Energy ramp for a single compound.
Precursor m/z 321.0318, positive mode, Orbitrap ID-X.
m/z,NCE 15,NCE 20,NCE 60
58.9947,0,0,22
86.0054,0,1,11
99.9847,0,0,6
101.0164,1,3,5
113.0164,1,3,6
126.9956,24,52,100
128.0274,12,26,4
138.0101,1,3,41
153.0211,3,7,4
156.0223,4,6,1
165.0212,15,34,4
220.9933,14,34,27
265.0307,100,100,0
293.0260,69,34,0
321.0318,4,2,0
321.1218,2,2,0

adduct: [M+H]+
formula: C12H9ClN6OS
smiles: O=C(Cn1nnnc1-c1ccc(Cl)cc1)Nc1nccs1
